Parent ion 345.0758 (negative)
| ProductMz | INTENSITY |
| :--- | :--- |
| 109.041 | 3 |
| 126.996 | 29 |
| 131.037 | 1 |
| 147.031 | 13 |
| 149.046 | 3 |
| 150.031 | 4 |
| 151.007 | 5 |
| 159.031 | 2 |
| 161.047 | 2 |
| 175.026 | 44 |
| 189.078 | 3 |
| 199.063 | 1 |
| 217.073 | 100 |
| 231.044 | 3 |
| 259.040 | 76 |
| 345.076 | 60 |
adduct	[M-H]-
formula	C16H15ClN4O3
fragments	259.040 C12H8ClN4O-, 217.073 C10H9N4O2-, 175.026 C7H3N4O2-, 147.031 C6H3N4O-, 126.996 C6H4ClO-
smiles	CC(C)(Oc1ccc(Cl)cc1)C(=O)Nc1nnc(-c2ccoc2)[nH]1
instrument	Bruker timsTOF Pro 2
collision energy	20/40/60 eV combined
ccs	185.3
